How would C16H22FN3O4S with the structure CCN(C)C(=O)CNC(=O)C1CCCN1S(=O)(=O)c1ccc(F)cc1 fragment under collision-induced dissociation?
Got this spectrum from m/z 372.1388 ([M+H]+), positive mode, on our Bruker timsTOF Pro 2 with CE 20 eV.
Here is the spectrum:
strong (>30%): 228.050 [C10H11FNO2S+] 285.071 [C12H14FN2O3S+] 313.066 [C13H14FN2O4S+]
medium (5-30%): 230.046 287.069 372.139 [C16H23FN3O4S+]
weak (<5%): 315.064
CCS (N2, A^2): 183.6
